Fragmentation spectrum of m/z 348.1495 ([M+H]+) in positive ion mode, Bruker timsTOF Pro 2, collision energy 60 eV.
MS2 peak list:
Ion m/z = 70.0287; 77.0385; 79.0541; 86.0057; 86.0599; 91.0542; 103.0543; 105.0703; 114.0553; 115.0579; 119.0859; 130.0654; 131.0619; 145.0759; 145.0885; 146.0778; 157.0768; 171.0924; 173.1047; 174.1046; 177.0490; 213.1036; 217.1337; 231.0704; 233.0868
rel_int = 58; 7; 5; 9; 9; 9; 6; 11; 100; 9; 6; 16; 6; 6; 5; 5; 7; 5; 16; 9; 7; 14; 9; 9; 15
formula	C16H21N5O2S
smiles	CCc1cccc(-n2c(SCC(N)=O)nnc2N2CCOCC2)c1
